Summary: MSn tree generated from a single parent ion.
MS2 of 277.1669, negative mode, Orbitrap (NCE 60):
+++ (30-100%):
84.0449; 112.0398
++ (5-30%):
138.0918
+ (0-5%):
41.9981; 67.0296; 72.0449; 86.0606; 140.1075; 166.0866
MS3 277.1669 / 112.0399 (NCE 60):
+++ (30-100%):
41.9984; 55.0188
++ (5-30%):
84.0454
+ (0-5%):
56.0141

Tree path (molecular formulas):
C14H21N4O2-, minus C9H15N3 gives C5H6NO2-
ADDUCT: [M-H]-
FORMULA: C14H22N4O2
SMILES: CN(Cc1ccn[nH]1)C(=O)CCC(=O)NC1CCCC1
